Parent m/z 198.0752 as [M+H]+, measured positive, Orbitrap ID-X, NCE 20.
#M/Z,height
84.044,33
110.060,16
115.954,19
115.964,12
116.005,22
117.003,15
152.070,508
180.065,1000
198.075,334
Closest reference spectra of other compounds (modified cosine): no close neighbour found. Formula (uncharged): C9H11NO4. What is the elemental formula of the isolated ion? C9H12NO4+. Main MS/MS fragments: 180.065 C9H10NO3+; 152.070 C8H10NO2+; 84.044 C4H6NO+. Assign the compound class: Organic acids and derivatives > Carboxylic acids and derivatives. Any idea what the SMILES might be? c1(=O)cc(O)cc(C)n1C(C)C(=O)O.
